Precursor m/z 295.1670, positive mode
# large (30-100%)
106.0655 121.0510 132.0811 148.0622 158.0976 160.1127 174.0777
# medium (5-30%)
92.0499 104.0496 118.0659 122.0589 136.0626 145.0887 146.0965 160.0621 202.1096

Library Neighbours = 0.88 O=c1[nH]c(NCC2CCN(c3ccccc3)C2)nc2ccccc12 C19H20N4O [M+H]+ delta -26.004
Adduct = [M+H]+
Neutral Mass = 294.1593
Formula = C16H18N6
Fragments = 160.1127 C11H14N+; 158.0976 C11H12N+; 148.0622 C6H6N5+; 121.0510 C5H5N4+; 106.0655 C7H8N+
Groups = aniline nitrogen; benzene ring; pyrrolidine; imidazole; pyrimidine
Smiles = c1ccc(N2CCC(CNc3ncnc4nc[nH]c34)C2)cc1
Name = N-[(1-phenylpyrrolidin-3-yl)methyl]-7H-purin-6-amine
Instrument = Bruker timsTOF Pro 2
Collision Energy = 40 eV
Ccs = 165.3
